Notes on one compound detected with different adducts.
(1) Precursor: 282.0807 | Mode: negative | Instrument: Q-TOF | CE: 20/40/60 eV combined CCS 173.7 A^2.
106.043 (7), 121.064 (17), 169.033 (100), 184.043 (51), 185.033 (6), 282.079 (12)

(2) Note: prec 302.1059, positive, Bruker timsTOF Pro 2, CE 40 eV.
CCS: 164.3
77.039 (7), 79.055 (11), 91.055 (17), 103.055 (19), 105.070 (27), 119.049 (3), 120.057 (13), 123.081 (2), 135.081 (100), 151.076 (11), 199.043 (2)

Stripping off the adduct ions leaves 301.0985 from 282.0807 as [M-H-H2O]-; 301.0986 from 302.1059 as [M+H]+.
formula: C13H19NO5S
fragments: from the [M+H]+ precursor, 135.081 C9H11O+, 120.057 C8H8O+, 105.070 C8H9+, 103.055 C8H7+, 91.055 C7H7+
smiles: CC(C(=O)O)N(C)S(=O)(=O)c1cc(C)c(OC)cc1C
